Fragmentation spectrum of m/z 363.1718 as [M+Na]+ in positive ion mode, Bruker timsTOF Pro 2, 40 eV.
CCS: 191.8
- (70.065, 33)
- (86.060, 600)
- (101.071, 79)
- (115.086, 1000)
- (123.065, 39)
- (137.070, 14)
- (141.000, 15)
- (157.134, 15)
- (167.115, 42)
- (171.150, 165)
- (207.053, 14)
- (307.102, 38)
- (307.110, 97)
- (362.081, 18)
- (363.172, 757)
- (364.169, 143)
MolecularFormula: C17H28N2O3S
Fragment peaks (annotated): 171.150 C9H19N2O+, 167.115 C7H16N2NaO+, 115.086 C5H11N2O+, 101.071 C4H9N2O+, 86.060 C4H8NO+
Contained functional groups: amide; sulfone; tertiary amine; benzene ring
Candidate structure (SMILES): CC(C)(C)NC(=O)CN(C)CCS(=O)(=O)c1cc(C)ccc1C
